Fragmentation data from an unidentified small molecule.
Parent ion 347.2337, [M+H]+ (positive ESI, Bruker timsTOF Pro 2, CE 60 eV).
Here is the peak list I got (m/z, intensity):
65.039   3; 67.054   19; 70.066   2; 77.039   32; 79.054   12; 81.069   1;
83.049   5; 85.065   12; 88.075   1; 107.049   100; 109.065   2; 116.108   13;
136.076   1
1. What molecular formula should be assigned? C20H30N2O3
2. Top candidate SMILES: CN(C(=O)NCc1cccc(OC2CCCCC2)c1)C1CCOCC1
3. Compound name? 1-{[3-(cyclohexyloxy)phenyl]methyl}-3-methyl-3-(oxan-4-yl)urea
